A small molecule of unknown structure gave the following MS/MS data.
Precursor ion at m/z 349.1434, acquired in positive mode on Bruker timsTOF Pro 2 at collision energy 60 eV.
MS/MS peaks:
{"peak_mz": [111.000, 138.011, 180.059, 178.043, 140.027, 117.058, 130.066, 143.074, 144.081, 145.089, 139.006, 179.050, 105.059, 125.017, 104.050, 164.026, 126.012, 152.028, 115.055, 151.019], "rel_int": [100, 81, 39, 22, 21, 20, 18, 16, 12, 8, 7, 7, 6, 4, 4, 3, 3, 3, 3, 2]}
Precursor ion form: [M+H]+
Neutral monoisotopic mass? 348.1353
What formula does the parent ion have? C17H22ClN4O2+
Fragment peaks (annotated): 180.059 C10H11ClN+; 178.043 C10H9ClN+; 143.074 C10H9N+; 140.027 C7H7ClN+; 138.011 C7H5ClN+; 130.066 C9H8N+; 117.058 C8H7N+; 111.000 C6H4Cl+
Q: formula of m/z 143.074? C10H9N+
Product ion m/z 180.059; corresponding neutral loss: C7H11N3O2
Do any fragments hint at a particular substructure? 125.017 = chlorobenzyl
Proposed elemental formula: C17H21ClN4O2
From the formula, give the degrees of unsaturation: 9
Functional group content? amide; tertiary amine; aniline nitrogen; benzene ring; pyrrolidine; aryl chloride
Compound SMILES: c1(N2CCC(NC(=O)c3cc(CN(C)C)on3)C2)ccc(Cl)cc1
Library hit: N-[1-(4-chlorophenyl)pyrrolidin-3-yl]-5-[(dimethylamino)methyl]-1,2-oxazole-3-carboxamide
